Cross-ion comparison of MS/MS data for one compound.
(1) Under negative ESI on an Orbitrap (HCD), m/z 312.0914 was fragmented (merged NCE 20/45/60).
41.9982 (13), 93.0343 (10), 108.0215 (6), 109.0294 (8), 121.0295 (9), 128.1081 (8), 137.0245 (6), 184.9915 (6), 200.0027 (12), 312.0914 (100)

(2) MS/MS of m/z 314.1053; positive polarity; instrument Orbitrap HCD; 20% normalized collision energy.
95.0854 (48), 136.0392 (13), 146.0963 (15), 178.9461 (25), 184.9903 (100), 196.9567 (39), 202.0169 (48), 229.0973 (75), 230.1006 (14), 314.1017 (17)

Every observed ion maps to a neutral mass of 313.0987 from 312.0914 as [M-H]-, 313.0980 from 314.1053 as [M+H]+.
{"formula": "C14H19NO5S", "fragments": "from the [M+H]+ precursor, 202.0169 C7H8NO4S+, 184.9903 C7H5O4S+, 95.0854 C7H11+", "smiles": "CC(C)C(C)CC(=O)NS(=O)(=O)c1ccc2c(c1)OCO2"}
